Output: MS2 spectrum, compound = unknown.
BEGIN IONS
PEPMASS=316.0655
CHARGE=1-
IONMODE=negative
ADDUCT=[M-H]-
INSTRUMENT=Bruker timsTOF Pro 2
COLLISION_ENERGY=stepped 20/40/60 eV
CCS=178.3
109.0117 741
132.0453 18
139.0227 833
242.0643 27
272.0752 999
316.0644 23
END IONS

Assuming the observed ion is [M-H]-, M is 316.0655 + 1.0073 = 317.0728 Da.
10 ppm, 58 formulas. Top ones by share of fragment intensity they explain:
C9H15N7O2S2 -0.3 ppm, 100%
C14H9F2N5O2 +1.1 ppm, 100%
C16H15NO4S +1.9 ppm, 100%
C16H15NO4S and C9H15N7O2S2 explain the fragments about equally well. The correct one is C16H15NO4S (+1.9 ppm, RDBE 10).
Sub-formulas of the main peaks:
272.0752 C15H14NO2S-, loss of carbon dioxide (CO2)
139.0227 C7H7OS-, loss of C9H7NO3
109.0117 C6H5S-, loss of C10H9NO4
Explained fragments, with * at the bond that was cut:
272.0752 *Cc1ccccc1NC(=O)c1cc2c(s1)CCOC2
139.0227 *c1cc2c(s1)CCOC2
So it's OC(=O)Cc1ccccc1NC(=O)c1cc2c(s1)CCOC2, which fits C16H15NO4S.
